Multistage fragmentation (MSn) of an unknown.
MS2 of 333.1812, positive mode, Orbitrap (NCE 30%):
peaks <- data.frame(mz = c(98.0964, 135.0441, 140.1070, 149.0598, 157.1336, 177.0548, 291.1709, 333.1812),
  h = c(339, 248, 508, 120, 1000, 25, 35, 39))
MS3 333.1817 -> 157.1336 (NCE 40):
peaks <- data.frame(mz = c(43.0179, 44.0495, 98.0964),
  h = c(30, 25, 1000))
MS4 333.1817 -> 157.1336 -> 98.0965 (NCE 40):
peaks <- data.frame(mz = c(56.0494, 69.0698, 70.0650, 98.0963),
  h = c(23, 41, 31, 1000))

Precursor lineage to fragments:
C18H25N2O4+ -(C10H8O3)-> C8H17N2O+ -(C2H5NO)-> C6H12N+
{"adduct": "[M+H]+", "formula": "C18H24N2O4", "smiles": "CC(=O)N1CCC(CNC(=O)CCc2cccc3c2OCO3)CC1"}
